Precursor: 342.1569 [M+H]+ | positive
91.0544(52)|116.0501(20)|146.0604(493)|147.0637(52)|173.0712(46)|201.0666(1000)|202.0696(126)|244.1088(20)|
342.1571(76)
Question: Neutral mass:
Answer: 341.1488
Question: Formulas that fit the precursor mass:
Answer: C10H25ClN7O2P (+0.1 ppm), C9H21ClFN9O2 (+1.6 ppm), C17H19N5O3 (+2.4 ppm), C16H24ClN3O3 (-2.9 ppm), C15H18F3N5O (+9.6 ppm); 43 CHNOPSFCl formulas within 10 ppm
Question: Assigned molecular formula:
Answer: C17H19N5O3
Question: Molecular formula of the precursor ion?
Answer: C17H20N5O3+
Question: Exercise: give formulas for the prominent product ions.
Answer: 201.0666 C11H9N2O2+; 173.0712 C10H9N2O+; 91.0544 C7H7+
Question: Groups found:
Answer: amide, methoxy, benzene ring, pyrazole
Question: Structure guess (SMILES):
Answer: C(C)c1noc(CN(C)C(=O)c2cc(-c3ccc(OC)cc3)n[nH]2)n1
Question: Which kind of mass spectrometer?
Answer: Bruker timsTOF Pro 2
Question: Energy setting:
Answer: stepped 20/40/60 eV
Question: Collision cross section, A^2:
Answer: 185.9
